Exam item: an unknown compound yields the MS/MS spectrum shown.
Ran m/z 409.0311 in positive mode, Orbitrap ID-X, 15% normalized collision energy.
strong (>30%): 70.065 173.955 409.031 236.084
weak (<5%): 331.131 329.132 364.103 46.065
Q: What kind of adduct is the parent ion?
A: [M+H]+
Q: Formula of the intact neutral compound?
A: C18H18BrClN2O2
Q: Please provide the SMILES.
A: O=C(CCc1cccc(Cl)c1)N1CCC(Oc2ccncc2Br)C1
